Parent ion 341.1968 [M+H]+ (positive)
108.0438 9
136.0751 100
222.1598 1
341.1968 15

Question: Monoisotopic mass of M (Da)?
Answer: 340.1899
Question: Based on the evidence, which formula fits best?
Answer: C19H24N4O2
Question: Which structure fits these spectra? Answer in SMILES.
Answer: CCOc1ccc(CN2CCN(C(=O)Cc3cccnc3)CC2)cn1
Question: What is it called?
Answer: 1-{4-[(6-ETHOXYPYRIDIN-3-YL)METHYL]PIPERAZIN-1-YL}-2-(PYRIDIN-3-YL)ETHAN-1-ONE
Question: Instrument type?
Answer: Orbitrap ID-X
Question: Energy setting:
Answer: NCE 20%
